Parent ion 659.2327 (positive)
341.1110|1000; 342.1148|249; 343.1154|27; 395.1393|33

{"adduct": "[2M+Na]+", "neutral_mass": "318.1216", "formula": "C16H18N2O5", "fragments": "341.1110 C16H18N2NaO5+", "instrument": "Bruker timsTOF Pro 2", "collision_energy": "40 eV", "ccs": "255.4"}
